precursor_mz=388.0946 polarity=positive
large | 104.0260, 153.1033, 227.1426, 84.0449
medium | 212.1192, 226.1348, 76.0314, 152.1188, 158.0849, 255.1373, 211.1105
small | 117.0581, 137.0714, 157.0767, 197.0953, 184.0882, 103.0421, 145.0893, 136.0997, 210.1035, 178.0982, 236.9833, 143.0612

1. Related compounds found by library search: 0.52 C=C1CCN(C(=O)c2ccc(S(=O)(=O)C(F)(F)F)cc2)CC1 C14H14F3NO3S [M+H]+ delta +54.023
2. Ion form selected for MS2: [M+H]+
3. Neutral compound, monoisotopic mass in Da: 387.0864
4. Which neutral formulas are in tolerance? C16H16F3N3O3S (+2.3 ppm), C12H20Cl2F5N3O (-7.8 ppm), C15H24ClF2NO2S2 (-8.2 ppm), C12H21NO11S (+9.8 ppm); 163 CHNOPSFCl formulas within 10 ppm
5. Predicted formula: C16H16F3N3O3S
6. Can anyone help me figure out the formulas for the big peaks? 255.1373 C15H17N3O+, 227.1426 C14H17N3+
7. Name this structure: N-[6-methyl-2-(propan-2-yl)pyrimidin-4-yl]-4-trifluoromethanesulfonylbenzamide
8. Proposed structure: Cc1cc(NC(=O)c2ccc(S(=O)(=O)C(F)(F)F)cc2)nc(C(C)C)n1
9. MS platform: Bruker timsTOF Pro 2
10. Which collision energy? 60 eV
11. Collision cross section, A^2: 195.9
